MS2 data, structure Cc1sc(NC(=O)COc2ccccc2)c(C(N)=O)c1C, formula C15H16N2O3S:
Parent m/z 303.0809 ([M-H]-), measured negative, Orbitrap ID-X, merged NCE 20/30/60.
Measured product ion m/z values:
303.0799 100 C15H15N2O3S-
152.0165 61
93.0341 55 C6H5O-
92.0498 28
